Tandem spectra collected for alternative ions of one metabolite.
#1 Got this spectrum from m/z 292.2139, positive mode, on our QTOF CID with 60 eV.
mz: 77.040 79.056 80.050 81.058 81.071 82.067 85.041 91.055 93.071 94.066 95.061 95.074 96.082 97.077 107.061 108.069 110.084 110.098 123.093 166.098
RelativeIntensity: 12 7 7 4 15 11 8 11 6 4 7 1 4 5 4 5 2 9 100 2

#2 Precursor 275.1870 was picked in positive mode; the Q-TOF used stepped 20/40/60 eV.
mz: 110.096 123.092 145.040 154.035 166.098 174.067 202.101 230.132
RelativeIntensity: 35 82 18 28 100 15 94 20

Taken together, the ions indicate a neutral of 291.2066 from 292.2139 as [M+H]+; 291.2063 from 275.1870 as [M+H-NH3]+.
FORMULA: C15H25N5O
FRAGMENTS: from the [M+H-NH3]+ precursor, 230.132 C13H16N3O+; 174.067 C9H8N3O+; 166.098 C8H12N3O+; 123.092 C7H11N2+; 110.096 C7H12N+
SMILES: Cc1cc(CCNC(=O)N2CC(N)C3(CCC3)C2)nn1C
